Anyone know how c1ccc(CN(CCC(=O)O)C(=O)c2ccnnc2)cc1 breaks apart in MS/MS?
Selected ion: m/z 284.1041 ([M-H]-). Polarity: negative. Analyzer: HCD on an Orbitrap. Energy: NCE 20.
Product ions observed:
m/z = 82.0166; height = 2 / m/z = 107.0608; height = 6 / m/z = 186.0915; height = 8 / m/z = 211.0868; height = 5; id = C13H11N2O- / m/z = 213.1024; height = 4 / m/z = 238.0977; height = 22; id = C14H12N3O- / m/z = 240.1133; height = 47; id = C14H14N3O- / m/z = 284.1031; height = 100; id = C15H14N3O3-
